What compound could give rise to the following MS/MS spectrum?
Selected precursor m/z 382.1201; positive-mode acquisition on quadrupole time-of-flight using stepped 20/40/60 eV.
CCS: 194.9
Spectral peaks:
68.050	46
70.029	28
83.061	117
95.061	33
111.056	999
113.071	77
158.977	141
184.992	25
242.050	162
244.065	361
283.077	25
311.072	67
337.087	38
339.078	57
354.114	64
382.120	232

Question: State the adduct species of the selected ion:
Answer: [M+H]+
Question: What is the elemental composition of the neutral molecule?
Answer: C17H21Cl2N5O
Question: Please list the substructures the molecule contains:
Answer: amide, primary amine, benzene ring, piperidine, aryl chloride
Question: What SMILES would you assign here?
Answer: NCCn1cc(C(=O)N2CCC(Cc3cc(Cl)ccc3Cl)CC2)nn1
Question: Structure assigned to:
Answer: 2-(4-{4-[(2,5-dichlorophenyl)methyl]piperidine-1-carbonyl}-1H-1,2,3-triazol-1-yl)ethan-1-amine
